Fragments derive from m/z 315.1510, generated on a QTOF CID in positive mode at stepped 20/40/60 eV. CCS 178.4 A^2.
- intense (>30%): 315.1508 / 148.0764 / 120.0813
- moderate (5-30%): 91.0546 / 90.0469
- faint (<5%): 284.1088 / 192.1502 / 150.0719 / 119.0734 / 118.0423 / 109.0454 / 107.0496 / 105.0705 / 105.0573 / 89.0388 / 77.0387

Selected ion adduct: [M+H]+. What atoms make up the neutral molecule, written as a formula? C18H19FN2O2. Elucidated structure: CNC(=O)c1ccc(CN(C)C(=O)Cc2ccccc2F)cc1.
